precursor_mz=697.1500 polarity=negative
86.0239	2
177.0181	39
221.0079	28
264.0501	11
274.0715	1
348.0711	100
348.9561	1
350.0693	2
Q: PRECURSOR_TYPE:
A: [2M-H]-
Q: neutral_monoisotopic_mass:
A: 349.0784
Q: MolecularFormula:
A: C17H16FNO4S
Q: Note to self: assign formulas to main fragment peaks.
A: 348.0711 C17H15FNO4S-; 264.0501 C13H11FNO2S-; 177.0181 C10H6FS-
Q: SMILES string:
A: O=C(O)CC1CN(C(=O)c2ccc(-c3ccc(F)cc3)s2)CCO1
Q: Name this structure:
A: 2-{4-[5-(4-fluorophenyl)thiophene-2-carbonyl]morpholin-2-yl}acetic acid
Q: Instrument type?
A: Bruker timsTOF Pro 2
Q: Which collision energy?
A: 40 eV
Q: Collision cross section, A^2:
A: 244.9
